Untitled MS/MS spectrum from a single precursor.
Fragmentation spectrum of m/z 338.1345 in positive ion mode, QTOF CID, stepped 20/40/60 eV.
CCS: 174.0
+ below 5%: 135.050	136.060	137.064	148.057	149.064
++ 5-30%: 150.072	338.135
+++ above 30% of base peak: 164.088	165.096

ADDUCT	[M+H]+
FORMULA	C16H20FN3O2S
GROUPS	aniline nitrogen, sulfonamide, benzene ring, imidazole, aryl fluoride
SMILES	Cc1ccc(F)c2c1N(S(=O)(=O)c1cn(C(C)C)cn1)CCC2
